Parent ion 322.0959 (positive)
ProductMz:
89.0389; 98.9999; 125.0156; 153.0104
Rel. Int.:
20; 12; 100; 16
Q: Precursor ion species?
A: [M+H]+
Q: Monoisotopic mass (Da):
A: 321.0880
Q: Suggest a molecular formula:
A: C15H16ClN3O3
Q: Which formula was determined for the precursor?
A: C15H17ClN3O3+
Q: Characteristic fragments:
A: 125.0156 = chlorobenzyl
Q: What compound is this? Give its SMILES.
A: c1(Cl)ccc(C)c(C(=O)NC2COCC2Oc2cn[nH]c2)c1
Q: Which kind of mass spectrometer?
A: Bruker timsTOF Pro 2
Q: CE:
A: 60 eV
Q: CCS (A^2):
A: 170.5
